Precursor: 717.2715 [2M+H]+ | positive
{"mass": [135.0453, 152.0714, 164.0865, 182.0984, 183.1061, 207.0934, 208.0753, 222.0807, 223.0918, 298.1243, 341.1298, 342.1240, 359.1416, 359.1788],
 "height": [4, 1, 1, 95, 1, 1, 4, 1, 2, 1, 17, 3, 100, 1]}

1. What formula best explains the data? C19H19FN2O4
2. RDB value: 11
3. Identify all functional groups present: carboxylic acid, urea, benzene ring, morpholine, aryl fluoride
4. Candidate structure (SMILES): O=C(O)c1cccc(CNC(=O)N2CCOC(c3ccc(F)cc3)C2)c1
5. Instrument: Bruker timsTOF Pro 2
6. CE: 40 eV
7. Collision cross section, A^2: 259.0
